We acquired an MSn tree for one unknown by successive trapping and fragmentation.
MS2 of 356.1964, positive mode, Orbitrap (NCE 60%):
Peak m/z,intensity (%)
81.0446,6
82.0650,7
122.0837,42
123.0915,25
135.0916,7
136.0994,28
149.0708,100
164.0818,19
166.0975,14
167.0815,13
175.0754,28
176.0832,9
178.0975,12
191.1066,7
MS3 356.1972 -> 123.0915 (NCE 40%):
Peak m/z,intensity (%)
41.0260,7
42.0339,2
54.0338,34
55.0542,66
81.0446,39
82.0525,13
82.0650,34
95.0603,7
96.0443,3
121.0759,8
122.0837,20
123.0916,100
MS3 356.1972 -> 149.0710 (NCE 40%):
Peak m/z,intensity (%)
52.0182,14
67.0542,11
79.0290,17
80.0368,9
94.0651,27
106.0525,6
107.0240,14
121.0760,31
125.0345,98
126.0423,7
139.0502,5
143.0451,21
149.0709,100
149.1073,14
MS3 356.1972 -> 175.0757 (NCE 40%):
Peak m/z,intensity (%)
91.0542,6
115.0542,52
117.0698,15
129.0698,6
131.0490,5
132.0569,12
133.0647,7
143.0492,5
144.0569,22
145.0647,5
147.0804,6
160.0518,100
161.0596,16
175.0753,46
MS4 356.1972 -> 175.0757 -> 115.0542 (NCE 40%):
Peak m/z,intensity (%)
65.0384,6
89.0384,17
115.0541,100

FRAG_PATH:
C20H26N3O3+ -(C13H15NO3)-> C7H11N2+
C20H26N3O3+ -(C12H17NO2)-> C8H9N2O+
C20H26N3O3+ -(C9H15N3O)-> C11H11O2+ -(C2H4O2)-> C9H7+
Q: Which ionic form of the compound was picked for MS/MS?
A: [M+H]+
Q: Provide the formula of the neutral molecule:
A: C20H25N3O3
Q: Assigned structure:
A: O(C)c1cc(OC)ccc1C1CCCN1C(=O)c1cnc2n1CCCC2
